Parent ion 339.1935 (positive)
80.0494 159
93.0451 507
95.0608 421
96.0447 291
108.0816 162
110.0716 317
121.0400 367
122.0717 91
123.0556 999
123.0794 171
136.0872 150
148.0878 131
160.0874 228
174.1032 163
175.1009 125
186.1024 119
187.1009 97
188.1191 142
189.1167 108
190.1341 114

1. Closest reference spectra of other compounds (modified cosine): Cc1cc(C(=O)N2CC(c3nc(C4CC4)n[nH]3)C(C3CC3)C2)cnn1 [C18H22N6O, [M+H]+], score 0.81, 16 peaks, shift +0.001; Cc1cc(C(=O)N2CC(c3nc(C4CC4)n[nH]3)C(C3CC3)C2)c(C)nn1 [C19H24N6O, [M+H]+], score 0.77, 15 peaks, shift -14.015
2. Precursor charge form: [M+H]+
3. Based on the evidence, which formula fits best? C18H22N6O
4. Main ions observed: 174.1032 C10H12N3+; 160.0874 C9H10N3+; 123.0794 C8H11O+; 123.0556 C6H7N2O+; 121.0400 C6H5N2O+; 110.0716 C5H8N3+; 95.0608 C5H7N2+; 93.0451 C5H5N2+
5. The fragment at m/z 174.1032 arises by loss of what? C8H11N3O
6. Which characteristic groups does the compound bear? amide, pyrrolidine
7. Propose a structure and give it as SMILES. Cc1nnccc1C(=O)N1CC(c2nc(C3CC3)n[nH]2)C(C2CC2)C1
8. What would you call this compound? 4-[(3R,4R)-3-cyclopropyl-4-(3-cyclopropyl-1H-1,2,4-triazol-5-yl)pyrrolidine-1-carbonyl]-3-methylpyridazine
9. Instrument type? Bruker timsTOF Pro 2
10. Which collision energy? 60 eV
11. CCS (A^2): 187.5
